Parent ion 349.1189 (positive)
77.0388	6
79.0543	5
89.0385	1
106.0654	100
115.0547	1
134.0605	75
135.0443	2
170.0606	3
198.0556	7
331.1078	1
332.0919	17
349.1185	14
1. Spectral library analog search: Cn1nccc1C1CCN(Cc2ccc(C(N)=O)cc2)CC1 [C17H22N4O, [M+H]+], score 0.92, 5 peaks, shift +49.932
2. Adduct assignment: [M+H]+
3. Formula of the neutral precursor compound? C20H16N2O4
4. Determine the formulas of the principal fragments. 332.0919 C20H14NO4+, 198.0556 C12H8NO2+, 134.0605 C8H8NO+, 106.0654 C7H8N+, 77.0388 C6H5+
5. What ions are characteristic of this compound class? 77.0388 = phenyl
6. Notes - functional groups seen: ester, amide, benzene ring, pyridine
7. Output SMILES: c1(C(=O)OCc2ccc(C(N)=O)cc2)cccnc1Oc1ccccc1
8. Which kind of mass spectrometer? Bruker timsTOF Pro 2
9. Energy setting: stepped 20/40/60 eV
10. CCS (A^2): 183.9
